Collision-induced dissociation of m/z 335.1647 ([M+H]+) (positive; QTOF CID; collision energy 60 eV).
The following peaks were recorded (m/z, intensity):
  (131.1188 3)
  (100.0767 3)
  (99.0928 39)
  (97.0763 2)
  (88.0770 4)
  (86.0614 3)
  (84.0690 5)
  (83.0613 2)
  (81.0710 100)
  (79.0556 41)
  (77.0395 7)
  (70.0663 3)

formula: C14H26N2O5S
groups: ester, alcohol, methoxy, tertiary amine, sulfonamide, piperazine
smiles: COC(=O)C1(CS(=O)(=O)N2CCN(CCO)CC2)CCCC1
